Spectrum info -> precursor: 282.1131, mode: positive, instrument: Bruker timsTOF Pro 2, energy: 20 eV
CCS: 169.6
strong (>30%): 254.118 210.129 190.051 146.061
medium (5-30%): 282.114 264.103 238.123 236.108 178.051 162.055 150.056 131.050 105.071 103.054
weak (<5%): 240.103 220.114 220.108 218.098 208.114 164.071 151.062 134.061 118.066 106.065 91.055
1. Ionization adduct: [M+H]+
2. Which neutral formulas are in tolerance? C17H15NO3 (+2.2 ppm), C5H15F4N7S (+4.4 ppm), C11H16N5O2P (+5.9 ppm), C12H15F4NO2 (+6.9 ppm), C7H16ClF4N5 (+9.9 ppm); 27 CHNOPSFCl formulas within 10 ppm
3. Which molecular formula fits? C17H15NO3
4. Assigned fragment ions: 264.103 C17H14NO2+, 254.118 C16H16NO2+, 238.123 C16H16NO+, 236.108 C16H14NO+, 210.129 C15H16N+, 190.051 C10H8NO3+, 178.051 C9H8NO3+, 146.061 C9H8NO+
5. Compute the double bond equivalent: 11
6. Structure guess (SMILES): Cc1ccc(NC(=O)C2Cc3ccccc32)cc1C(=O)O
